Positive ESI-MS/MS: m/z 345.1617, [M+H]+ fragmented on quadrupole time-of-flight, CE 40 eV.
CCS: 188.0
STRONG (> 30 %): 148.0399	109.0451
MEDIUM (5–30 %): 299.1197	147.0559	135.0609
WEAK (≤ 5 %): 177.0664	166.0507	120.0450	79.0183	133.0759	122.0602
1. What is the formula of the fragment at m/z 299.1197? C17H16FN2O2+
2. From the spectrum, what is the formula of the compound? C19H21FN2O3
3. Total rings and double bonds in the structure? 10
4. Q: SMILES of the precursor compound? CCOC(=O)c1[nH]c(C)c(C(=O)N2CC(c3cccc(F)c3)C2)c1C
